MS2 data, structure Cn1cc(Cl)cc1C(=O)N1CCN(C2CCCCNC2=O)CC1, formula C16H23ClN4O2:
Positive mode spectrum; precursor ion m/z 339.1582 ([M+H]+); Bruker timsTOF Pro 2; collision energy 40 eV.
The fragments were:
MZ	RelativeIntensity	Ion
78.034	3	C5H4N+
84.081	50	C5H10N+
86.096	2	C5H12N+
87.000	3
114.011	7	C5H5ClN+
142.006	100	C6H5ClNO+
169.158	4
185.047	4	C8H10ClN2O+
CCS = 185.5
